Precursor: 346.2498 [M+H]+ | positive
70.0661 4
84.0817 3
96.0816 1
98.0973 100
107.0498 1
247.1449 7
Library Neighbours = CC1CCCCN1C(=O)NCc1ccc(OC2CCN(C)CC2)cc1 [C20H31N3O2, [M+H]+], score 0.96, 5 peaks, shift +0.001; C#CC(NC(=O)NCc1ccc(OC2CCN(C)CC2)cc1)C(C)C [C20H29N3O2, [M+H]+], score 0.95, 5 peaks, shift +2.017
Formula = C20H31N3O2
Fragments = 247.1449 C14H19N2O2+, 98.0973 C6H12N+, 70.0661 C4H8N+
Diagnostic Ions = 84.0817 = tetrahydropyridinium (piperidine type), 70.0661 = pyrrolinium (proline/pyrrolidine immonium)
Rdbe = 7
Smiles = CCC1CCN(C(=O)NCc2ccc(OC3CCN(C)CC3)cc2)C1
Instrument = Bruker timsTOF Pro 2
Collision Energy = 60 eV
Ccs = 201.8
